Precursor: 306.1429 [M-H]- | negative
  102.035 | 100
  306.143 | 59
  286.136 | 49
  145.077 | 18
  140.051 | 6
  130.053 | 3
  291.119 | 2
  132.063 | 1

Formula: C16H19F2N3O
Groups: nitrile, urea, benzene ring
Smiles: N(C)(Cc1ccc(C#N)cc1)C(=O)NC1CCC(F)(F)CC1
Name: 3-[(4-cyanophenyl)methyl]-1-(4,4-difluorocyclohexyl)-3-methylurea
Instrument: Bruker timsTOF Pro 2
Collision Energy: 20/40/60 eV combined
Ccs: 174.5
